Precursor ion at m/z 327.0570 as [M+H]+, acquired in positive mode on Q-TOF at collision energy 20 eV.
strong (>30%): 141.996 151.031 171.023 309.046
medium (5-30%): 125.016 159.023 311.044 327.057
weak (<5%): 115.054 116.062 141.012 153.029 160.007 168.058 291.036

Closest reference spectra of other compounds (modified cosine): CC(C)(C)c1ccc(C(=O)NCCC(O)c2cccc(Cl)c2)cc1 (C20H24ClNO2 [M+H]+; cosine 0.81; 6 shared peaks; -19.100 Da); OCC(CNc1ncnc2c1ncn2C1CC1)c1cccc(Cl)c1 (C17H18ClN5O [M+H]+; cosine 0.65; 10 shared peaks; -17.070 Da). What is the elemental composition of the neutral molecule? C14H15ClN2O3S. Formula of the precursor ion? C14H16ClN2O3S+. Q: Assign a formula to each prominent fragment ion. 309.046 C14H14ClN2O2S+, 159.023 C5H7N2O2S+, 151.031 C9H8Cl+, 141.996 C5H4NO2S+, 125.016 C7H6Cl+. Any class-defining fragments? 125.016 = chlorobenzyl. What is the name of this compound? N-[2-(4-chlorophenyl)-3-hydroxypropyl]-2-(hydroxymethyl)-1,3-thiazole-4-carboxamide. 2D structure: N(CC(CO)c1ccc(Cl)cc1)C(=O)c1csc(CO)n1.
